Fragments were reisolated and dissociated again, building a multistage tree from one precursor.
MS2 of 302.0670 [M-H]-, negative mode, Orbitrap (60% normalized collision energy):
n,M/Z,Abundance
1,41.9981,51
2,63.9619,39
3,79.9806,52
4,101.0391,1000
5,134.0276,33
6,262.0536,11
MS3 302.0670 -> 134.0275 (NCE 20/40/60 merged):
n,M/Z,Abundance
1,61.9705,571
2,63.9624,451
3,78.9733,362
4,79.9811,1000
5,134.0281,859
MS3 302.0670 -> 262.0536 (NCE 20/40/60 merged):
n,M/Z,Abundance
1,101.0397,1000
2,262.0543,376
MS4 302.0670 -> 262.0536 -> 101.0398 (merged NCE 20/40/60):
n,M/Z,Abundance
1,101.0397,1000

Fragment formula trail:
C13H14F2NO3S- -(C9H6F2O)-> C4H8NO2S-
C13H14F2NO3S- -(F2H2)-> C13H12NO3S- -(C5H7NO3S)-> C8H5-
Determine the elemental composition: C13H15F2NO3S. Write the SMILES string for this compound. CC1(S(=O)(=O)NC(=O)C(F)(F)Cc2ccccc2)CC1.
